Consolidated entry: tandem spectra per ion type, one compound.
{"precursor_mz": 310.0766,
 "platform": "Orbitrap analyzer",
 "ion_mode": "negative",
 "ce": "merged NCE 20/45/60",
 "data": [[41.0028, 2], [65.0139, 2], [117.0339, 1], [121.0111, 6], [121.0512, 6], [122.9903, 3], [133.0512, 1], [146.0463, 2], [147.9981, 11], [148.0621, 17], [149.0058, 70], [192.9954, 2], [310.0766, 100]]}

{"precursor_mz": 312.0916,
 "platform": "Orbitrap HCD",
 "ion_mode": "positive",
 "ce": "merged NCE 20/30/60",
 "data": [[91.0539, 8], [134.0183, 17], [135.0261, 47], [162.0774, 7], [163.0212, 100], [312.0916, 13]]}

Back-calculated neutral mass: 311.0839 from 310.0766 as [M-H]-; 311.0843 from 312.0916 as [M+H]+.
Q: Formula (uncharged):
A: C15H13N5OS
Q: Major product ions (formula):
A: from the [M+H]+ precursor, 163.0212 C9H7OS+, 162.0774 C7H8N5+, 135.0261 C8H7S+, 134.0183 C8H6S+
Q: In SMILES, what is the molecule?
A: Cn1ncc2c(NCc3cc(-c4ccoc4)cs3)ncnc21
